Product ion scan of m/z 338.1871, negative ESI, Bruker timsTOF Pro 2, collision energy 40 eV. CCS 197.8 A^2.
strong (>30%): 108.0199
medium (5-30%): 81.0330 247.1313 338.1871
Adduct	[M-H]-
Formula	C20H25N3O2
Groups	amide, alcohol, benzene ring, pyrazole
Smiles	O=C(Nc1cnn(Cc2ccccc2)c1)C1CC2CC(O)CC(C2)C1
